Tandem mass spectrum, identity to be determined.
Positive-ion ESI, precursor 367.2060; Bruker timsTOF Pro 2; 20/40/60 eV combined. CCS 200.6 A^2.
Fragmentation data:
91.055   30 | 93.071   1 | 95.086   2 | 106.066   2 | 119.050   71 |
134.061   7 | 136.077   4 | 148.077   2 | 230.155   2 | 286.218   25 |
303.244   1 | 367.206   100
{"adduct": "[M+H]+", "neutral_mass": "366.1977", "formula": "C19H30N2O3S", "rdbe": "6", "smiles": "NS(=O)(=O)Cc1cccc(C(=O)NCC2CCC(C(C)(C)C)CC2)c1", "name": "N-[(4-tert-butylcyclohexyl)methyl]-3-(sulfamoylmethyl)benzamide"}
